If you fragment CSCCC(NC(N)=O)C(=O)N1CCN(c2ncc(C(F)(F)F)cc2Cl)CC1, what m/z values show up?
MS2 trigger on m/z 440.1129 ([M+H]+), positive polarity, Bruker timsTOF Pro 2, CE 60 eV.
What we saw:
peak 223.025 I=1.00 | peak 104.053 I=0.10 <C4H10NS+> | peak 249.040 I=0.10 <C10H9ClF3N2+> | peak 196.014 I=0.08 | peak 250.038 I=0.05 | peak 197.010 I=0.04 | peak 187.049 I=0.04 <C8H6F3N2+> | peak 179.982 I=0.04 <C6H2ClF3N+> | peak 266.066 I=0.03 | peak 221.009 I=0.02 <C8H5ClF3N2+> | peak 99.055 I=0.02 <C4H7N2O+> | peak 264.050 I=0.02
